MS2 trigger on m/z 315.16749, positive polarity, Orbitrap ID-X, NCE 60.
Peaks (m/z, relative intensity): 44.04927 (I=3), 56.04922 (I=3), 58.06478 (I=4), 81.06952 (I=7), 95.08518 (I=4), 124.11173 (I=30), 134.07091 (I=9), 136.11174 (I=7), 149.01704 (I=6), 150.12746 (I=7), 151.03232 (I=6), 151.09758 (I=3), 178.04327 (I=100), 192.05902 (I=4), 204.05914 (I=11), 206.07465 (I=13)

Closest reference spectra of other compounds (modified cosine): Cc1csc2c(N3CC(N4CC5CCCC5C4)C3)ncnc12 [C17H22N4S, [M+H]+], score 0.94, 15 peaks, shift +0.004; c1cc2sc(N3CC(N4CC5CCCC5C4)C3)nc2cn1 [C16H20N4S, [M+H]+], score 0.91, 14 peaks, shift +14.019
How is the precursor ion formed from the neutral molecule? [M+H]+
Write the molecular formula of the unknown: C16H21F3N2O
What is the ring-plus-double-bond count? 6
In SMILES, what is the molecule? CC(C)(C)C(=O)Nc1cc(C(F)(F)F)ccc1N1CCCC1
